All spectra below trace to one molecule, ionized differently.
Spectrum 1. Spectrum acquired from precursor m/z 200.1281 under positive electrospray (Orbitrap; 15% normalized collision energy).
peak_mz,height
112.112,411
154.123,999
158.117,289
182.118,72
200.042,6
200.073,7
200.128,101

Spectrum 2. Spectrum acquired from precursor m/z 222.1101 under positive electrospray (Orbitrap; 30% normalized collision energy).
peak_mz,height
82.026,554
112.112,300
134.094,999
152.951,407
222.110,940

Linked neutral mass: 199.1208 from 200.1281 as [M+H]+; 199.1209 from 222.1101 as [M+Na]+
{"formula": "C10H17NO3", "fragments": "from the [M+H]+ precursor, 182.118 C10H16NO2+, 158.117 C8H16NO2+, 154.123 C9H16NO+, 112.112 C7H14N+", "smiles": "CC(=O)NC1(C(=O)O)CCC(C)CC1"}
